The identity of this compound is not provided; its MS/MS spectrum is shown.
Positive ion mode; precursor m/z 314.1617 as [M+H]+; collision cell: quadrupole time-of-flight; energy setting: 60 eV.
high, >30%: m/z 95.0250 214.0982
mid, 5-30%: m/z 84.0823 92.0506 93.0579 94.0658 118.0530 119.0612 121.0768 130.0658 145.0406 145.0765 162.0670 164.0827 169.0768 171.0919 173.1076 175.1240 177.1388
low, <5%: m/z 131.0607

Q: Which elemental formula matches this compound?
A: C16H19N5O2
Q: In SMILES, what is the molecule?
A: NC(=O)c1ccc(N2CCCCC2)c(NC(=O)c2cc[nH]n2)c1
